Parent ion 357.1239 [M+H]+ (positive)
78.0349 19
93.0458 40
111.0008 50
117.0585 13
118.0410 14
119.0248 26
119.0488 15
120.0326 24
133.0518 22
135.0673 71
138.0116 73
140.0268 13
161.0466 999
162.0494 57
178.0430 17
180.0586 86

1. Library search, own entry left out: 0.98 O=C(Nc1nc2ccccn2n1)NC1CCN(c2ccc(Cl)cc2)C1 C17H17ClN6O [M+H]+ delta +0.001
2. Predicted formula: C17H17ClN6O
3. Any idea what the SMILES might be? O=C(Nc1nc2ccccn2n1)NC1CCN(c2cccc(Cl)c2)C1
4. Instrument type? Bruker timsTOF Pro 2
5. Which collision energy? 60 eV
6. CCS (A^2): 187.6
